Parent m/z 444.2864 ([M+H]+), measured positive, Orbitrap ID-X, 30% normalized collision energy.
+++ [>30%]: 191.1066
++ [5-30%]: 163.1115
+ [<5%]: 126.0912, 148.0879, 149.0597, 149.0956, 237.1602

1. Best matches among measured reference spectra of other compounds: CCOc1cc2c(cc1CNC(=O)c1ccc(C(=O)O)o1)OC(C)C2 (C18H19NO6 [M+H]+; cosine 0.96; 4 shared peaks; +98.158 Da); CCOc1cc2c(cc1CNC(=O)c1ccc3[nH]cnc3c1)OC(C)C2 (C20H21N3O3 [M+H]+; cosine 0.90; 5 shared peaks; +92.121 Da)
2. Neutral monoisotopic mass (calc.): 443.2784
3. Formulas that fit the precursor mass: C18H34F5N7 (-1.0 ppm), C25H37N3O4 (+1.6 ppm), C28H36F3N (-1.9 ppm), C15H38FN9O3S (-2.5 ppm), C17H42ClN7O2S (-4.1 ppm); 33 CHNOPSFCl formulas within 5 ppm
4. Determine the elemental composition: C25H37N3O4
5. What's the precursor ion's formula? C25H38N3O4+
6. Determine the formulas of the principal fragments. 191.1066 C12H15O2+, 163.1115 C11H15O+
7. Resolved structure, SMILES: C1(C)Cc2cc(OCC)c(CNC(=O)N3CCC(CC(=O)NC4CCCC4)CC3)cc2O1
